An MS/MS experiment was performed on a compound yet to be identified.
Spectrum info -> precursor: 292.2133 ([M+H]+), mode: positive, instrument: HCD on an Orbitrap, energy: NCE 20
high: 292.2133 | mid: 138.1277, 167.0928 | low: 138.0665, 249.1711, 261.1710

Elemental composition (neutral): C15H25N5O
Structure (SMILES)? CCn1nc(C)c(C(=O)N2CCC3(CCCN3C)CC2)n1
Compound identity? 8-(2-ethyl-5-methyl-2H-1,2,3-triazole-4-carbonyl)-1-methyl-1,8-diazaspiro[4.5]decane
